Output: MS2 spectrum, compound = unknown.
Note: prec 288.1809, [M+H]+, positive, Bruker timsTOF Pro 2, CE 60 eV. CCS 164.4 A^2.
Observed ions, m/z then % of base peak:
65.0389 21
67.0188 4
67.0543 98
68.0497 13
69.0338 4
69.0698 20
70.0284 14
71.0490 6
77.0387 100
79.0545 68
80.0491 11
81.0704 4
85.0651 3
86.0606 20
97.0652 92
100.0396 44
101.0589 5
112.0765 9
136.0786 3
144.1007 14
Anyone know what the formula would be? C14H25NO5. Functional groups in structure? amide; methoxy; pyrrolidine. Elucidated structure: COCC1(C(=O)N2CC(OC)C(OC)C2)CCOCC1.
